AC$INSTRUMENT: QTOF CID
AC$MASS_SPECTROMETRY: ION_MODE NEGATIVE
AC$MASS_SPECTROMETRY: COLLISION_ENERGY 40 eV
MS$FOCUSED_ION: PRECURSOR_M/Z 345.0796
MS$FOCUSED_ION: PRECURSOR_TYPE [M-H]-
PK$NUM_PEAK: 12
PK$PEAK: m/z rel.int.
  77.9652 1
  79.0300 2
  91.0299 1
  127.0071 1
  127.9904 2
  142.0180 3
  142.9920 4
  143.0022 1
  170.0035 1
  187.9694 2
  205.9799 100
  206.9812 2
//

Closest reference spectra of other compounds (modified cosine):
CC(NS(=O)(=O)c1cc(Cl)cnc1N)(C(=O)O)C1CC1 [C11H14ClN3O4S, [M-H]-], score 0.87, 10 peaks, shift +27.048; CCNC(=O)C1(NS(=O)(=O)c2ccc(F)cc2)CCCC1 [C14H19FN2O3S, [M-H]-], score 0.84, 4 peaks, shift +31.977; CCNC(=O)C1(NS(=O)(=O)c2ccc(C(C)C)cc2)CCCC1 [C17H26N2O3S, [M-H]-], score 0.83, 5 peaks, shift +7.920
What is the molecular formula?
C13H19ClN4O3S
Determine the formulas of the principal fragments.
205.9799 C5H5ClN3O2S-, 142.9920 C4H3N2O2S-
Name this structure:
2-amino-N-(1-tert-butyl-5-oxopyrrolidin-3-yl)-5-chloropyridine-3-sulfonamide
Any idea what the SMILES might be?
CC(C)(C)N1CC(NS(=O)(=O)c2cc(Cl)cnc2N)CC1=O
